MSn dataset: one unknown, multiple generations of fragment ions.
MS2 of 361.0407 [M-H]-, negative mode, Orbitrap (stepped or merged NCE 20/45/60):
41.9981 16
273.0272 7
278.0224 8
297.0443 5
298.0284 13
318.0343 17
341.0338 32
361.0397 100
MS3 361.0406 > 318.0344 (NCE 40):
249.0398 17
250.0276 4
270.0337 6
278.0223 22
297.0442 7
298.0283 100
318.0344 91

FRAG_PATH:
C15H7F6N2O2- -(CHNO)-> C14H6F6NO-
{"formula": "C15H8F6N2O2", "class": "Organoheterocyclic compounds > Benzimidazoles > Phenylbenzimidazoles", "smiles": "O=c1[nH]c2cc(C(F)(F)F)ccc2n1-c1cc(C(F)(F)F)ccc1O"}
